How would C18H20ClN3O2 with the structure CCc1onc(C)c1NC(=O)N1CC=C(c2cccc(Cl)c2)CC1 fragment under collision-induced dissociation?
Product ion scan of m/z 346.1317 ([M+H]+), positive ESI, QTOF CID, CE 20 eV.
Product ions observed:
(142.0786 3)[C11H10+] (151.0317 2)[C9H8Cl+] (163.0317 8)[C10H8Cl+] (177.0473 37)[C11H10Cl+] (191.0269 13)[C11H8ClO+] (192.0583 4)[C11H11ClN+] (220.0531 100)[C12H11ClNO+] (346.1326 13)[C18H21ClN3O2+]
Ion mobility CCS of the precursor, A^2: 190.9
